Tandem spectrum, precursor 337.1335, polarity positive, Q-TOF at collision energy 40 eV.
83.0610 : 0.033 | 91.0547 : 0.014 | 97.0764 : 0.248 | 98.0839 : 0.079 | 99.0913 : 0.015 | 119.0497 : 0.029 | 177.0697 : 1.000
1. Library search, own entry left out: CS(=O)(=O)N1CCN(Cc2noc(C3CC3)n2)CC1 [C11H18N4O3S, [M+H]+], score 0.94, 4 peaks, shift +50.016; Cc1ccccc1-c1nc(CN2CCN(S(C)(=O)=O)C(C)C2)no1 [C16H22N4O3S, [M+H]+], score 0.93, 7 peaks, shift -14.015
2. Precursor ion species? [M+H]+
3. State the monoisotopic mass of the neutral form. 336.1256
4. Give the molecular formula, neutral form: C15H20N4O3S
5. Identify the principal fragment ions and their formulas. 98.0839 C5H10N2+, 97.0764 C5H9N2+, 83.0610 C4H7N2+
6. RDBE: 8
7. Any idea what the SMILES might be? Cc1cccc(-c2nc(CN3CCN(S(C)(=O)=O)CC3)no2)c1
